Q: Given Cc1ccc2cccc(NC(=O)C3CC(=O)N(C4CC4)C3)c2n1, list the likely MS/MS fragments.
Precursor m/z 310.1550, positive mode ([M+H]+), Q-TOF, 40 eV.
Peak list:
84.045:2[C4H6NO+] 96.082:3[C6H10N+] 124.076:6[C7H10NO+] 158.085:2[C10H10N2+] 159.092:39[C10H11N2+] 169.077:5[C11H9N2+] 171.093:6[C11H11N2+] 185.071:3[C11H9N2O+] 193.077:7[C13H9N2+] 195.092:100[C13H11N2+] 197.108:3[C13H13N2+] 207.092:9[C14H11N2+] 208.064:3[C13H8N2O+] 213.103:25[C13H13N2O+] 223.088:8[C14H11N2O+] 225.102:5[C14H13N2O+] 241.098:23[C14H13N2O2+] 253.097:10[C15H13N2O2+] 264.150:3[C17H18N3+] 292.146:3[C18H18N3O+]
